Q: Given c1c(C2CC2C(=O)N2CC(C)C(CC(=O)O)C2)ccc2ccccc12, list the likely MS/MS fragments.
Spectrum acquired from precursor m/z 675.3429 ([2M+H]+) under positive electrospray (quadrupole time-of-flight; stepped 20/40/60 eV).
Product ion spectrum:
# above 30% of base peak
338.176
# 5-30%
195.081 144.103 126.092
# below 5%
210.112
